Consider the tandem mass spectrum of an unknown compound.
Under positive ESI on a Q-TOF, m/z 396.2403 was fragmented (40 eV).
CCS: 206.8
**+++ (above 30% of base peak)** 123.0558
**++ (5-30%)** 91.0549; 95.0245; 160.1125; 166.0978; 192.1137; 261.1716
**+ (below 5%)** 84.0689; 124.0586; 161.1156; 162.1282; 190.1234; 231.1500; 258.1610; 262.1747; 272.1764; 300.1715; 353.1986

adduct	[M+H]+
formula	C22H29N5O2
smiles	CCn1cc(C(=O)N2CCN(C3CCCN(Cc4ccccc4)C3=O)CC2)cn1
